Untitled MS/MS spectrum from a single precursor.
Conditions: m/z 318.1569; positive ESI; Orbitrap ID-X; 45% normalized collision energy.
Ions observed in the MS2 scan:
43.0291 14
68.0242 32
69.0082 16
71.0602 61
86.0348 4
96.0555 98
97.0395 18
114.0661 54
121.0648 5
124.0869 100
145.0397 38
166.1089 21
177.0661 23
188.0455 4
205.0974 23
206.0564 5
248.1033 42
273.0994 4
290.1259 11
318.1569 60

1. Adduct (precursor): [M+H]+
2. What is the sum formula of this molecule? C15H19N5O3
3. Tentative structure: CCNc1nc(NCC)nc(Oc2ccc(C(=O)OC)cc2)n1
